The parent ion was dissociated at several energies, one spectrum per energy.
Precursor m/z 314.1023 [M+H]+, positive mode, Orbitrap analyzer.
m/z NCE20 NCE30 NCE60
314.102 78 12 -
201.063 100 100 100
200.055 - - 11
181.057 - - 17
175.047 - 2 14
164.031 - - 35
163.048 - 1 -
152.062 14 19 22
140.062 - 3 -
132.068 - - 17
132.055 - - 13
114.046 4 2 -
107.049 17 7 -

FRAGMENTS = 201.063 C9H8F3N2+; 181.057 C9H7F2N2+; 175.047 C7H6F3N2+; 164.031 C9H4F2N+; 152.062 C7H7FN3+
FORMULA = C13H11F4N5
SMILES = Fc1cncnc1NC1CN(c2cc(C(F)(F)F)ccn2)C1
